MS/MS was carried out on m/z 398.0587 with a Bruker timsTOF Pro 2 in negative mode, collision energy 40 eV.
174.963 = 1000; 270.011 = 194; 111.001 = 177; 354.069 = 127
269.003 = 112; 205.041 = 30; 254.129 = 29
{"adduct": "[M-H]-", "formula": "C16H18ClN3O5S", "smiles": "Cc1c(NS(=O)(=O)c2ccc(C(=O)O)cc2Cl)cnn1C1CCOCC1"}
